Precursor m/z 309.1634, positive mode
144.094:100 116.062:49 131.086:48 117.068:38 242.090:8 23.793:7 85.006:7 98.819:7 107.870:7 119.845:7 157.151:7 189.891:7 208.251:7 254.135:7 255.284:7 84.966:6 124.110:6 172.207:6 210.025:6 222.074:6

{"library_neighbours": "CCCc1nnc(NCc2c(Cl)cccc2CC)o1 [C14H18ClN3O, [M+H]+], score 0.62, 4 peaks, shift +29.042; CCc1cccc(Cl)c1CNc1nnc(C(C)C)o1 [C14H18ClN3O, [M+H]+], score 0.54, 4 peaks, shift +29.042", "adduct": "[M+H]+", "neutral_mass": "308.1558", "formula": "C16H24N2O2S", "smiles": "Cc1cc(C(C)(C)C)cc(C)c1S(=O)(=O)NC(C)CC#N", "name": "4-tert-butyl-N-(1-cyanopropan-2-yl)-2,6-dimethylbenzene-1-sulfonamide", "instrument": "Bruker timsTOF Pro 2", "collision_energy": "60 eV", "ccs": "187.0"}
